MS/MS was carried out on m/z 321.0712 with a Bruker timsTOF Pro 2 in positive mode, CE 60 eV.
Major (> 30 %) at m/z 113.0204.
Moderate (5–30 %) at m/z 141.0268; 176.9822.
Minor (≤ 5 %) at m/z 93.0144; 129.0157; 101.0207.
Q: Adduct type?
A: [M+H]+
Q: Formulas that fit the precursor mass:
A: C12H14F2N2O4S (-1.0 ppm), C8H10F2N8O2S (+7.4 ppm), C8H14F2N2O9 (-8.8 ppm), C10H17ClF3N2O2P (-9.1 ppm); 90 CHNOPSFCl formulas within 10 ppm
Q: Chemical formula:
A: C12H14F2N2O4S
Q: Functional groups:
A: amide; methoxy; sulfonamide; benzene ring; pyrrolidine; aryl fluoride
Q: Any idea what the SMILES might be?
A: COC1CC(C(N)=O)N(S(=O)(=O)c2cccc(F)c2F)C1
Q: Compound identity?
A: (2S,4S)-1-(2,3-difluorobenzenesulfonyl)-4-methoxypyrrolidine-2-carboxamide
